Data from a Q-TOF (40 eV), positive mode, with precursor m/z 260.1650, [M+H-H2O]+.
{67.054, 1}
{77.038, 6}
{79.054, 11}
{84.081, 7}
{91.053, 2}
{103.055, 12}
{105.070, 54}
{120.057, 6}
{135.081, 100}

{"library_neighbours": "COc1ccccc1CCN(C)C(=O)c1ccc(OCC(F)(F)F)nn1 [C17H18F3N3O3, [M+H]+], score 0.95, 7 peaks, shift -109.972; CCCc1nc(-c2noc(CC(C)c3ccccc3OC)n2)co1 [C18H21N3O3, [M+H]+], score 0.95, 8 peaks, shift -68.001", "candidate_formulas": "C9H23N7OS (-0.7 ppm), C16H23NO3 (+1.8 ppm), C13H24FNO4 (-2.3 ppm), C14H25F2NS (+2.6 ppm), C14H20FN5 (-7.2 ppm); 8 CHNOPSFCl formulas within 10 ppm", "formula": "C16H23NO3", "diagnostic_ions": "77.038 = phenyl", "smiles": "COc1ccccc1C(C)CC(=O)NC1CC(C)(O)C1"}
